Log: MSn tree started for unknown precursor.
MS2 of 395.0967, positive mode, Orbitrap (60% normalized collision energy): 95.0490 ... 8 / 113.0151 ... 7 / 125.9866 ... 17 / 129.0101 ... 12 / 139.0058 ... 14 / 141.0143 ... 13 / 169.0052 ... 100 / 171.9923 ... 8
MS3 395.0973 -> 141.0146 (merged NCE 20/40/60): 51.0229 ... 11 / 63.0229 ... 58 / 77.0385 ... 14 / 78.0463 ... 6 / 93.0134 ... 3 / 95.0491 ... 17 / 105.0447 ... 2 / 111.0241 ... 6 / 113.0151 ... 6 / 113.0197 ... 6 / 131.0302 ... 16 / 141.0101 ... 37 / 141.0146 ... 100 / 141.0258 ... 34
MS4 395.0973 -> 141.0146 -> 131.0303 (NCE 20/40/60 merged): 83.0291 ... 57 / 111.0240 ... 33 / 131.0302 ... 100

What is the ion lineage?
C19H18ClF2N2O3+ -(C12H15ClN2O2)-> C7H3F2O+
Adduct: [M+H]+
Formula: C19H17ClF2N2O3
Smiles: COc1ccc(Cl)cc1C(=O)N1CCN(C(=O)c2ccc(F)cc2F)CC1
